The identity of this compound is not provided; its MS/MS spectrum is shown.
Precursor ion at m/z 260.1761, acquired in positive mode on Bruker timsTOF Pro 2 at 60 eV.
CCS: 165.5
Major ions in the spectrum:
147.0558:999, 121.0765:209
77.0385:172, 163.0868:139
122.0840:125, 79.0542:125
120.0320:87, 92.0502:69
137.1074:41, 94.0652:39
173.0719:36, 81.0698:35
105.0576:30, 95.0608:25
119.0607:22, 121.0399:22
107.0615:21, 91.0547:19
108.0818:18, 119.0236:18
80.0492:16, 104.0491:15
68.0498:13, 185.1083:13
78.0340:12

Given [M+H]+, one obtains M = 260.1761 - 1.0073 = 259.1688 Da.
Even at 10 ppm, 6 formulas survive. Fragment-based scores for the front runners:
C15H21N3O +1.4 ppm, 99%
C12H22FN3O2 -3.0 ppm, 20%
C8H18FN9 +7.3 ppm, 41%
m/z 173.0719: C10H9N2O+ (C15H21N3O); unassigned (C8H18FN9).
In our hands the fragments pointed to C15H21N3O: +1.4 ppm, RDBE 7.
Product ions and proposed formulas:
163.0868 C9H11N2O+, loss of C6H11N
147.0558 C8H7N2O+, loss of C7H15N
122.0840 C7H10N2+, loss of C8H12NO
121.0765 C7H9N2+, loss of C8H13NO
120.0320 C6H4N2O+, loss of C9H18N
79.0542 C6H7+, loss of C9H15N3O
77.0385 C6H5+, loss of C9H17N3O
The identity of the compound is CC(C)c1ccc(NC(=O)C2CC(N)C3CC23)cn1, formula C15H21N3O.
